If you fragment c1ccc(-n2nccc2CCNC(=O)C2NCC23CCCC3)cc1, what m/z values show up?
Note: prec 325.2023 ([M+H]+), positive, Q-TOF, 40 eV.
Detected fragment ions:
	67.054 = 4
	77.039 = 9
	79.054 = 17
	81.070 = 15
	91.054 = 4
	93.070 = 8
	95.086 = 24
	104.050 = 5
	109.065 = 50
	110.097 = 57
	130.066 = 13
	144.081 = 9
	159.092 = 26
	171.092 = 100
	188.119 = 37
	214.097 = 11
